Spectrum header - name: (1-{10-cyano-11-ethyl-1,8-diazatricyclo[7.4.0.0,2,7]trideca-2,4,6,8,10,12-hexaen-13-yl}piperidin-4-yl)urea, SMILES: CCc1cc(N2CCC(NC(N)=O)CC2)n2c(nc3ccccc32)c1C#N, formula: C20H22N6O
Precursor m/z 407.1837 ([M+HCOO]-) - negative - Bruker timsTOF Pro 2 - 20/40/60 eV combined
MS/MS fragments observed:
>30% at m/z 318.172 [C19H20N5-]; 361.178 [C20H21N6O-]; 407.183.
5-30% at m/z 207.081.
<5% at m/z 156.056; 206.072 [C13H8N3-]; 248.108; 344.152 [C20H18N5O-].
Ion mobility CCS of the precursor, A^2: 199.3
